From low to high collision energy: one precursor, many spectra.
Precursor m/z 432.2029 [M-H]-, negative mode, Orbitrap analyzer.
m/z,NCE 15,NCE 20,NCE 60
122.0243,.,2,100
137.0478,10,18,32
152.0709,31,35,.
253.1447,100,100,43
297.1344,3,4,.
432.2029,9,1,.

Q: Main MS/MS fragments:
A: 253.1447 C15H17N4-
Q: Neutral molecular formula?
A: C24H27N5O3
Q: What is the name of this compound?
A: 3-(2,4-DIMETHOXYPHENYL)-1-{3-[6-(PIPERIDIN-1-YL)PYRIDAZIN-3-YL]PHENYL}UREA
Q: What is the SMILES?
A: COc1ccc(NC(=O)Nc2cccc(-c3ccc(N4CCCCC4)nn3)c2)c(OC)c1
